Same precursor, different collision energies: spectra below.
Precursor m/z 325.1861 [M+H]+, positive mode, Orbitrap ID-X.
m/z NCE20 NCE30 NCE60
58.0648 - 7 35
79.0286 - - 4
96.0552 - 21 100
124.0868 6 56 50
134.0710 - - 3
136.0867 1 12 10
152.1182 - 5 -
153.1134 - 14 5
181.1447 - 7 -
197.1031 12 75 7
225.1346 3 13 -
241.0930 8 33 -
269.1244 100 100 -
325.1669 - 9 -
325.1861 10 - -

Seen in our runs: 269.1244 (C11H17N4O4+) tops the low-energy scan, 96.0552 (C4H6N3+) tops the high-energy scan.
Fragments	269.1244 C11H17N4O4+; 241.0930 C9H13N4O4+; 225.1346 C10H17N4O2+; 197.1031 C8H13N4O2+; 153.1134 C7H13N4+; 136.0867 C7H10N3+; 124.0868 C6H10N3+; 96.0552 C4H6N3+
Formula	C15H24N4O4
Smiles	CCOC(=O)n1nc(N)c2c1C(C)(C)N(C(=O)OC(C)(C)C)C2
